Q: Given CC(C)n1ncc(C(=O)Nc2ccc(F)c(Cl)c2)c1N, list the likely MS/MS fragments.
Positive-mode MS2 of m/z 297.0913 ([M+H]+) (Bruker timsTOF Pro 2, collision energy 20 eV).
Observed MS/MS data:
110.0353 [1.00] 134.0715 [0.02] 152.0827 [0.20] 255.0448 [0.39] 297.0920 [0.52]
CCS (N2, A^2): 169.2
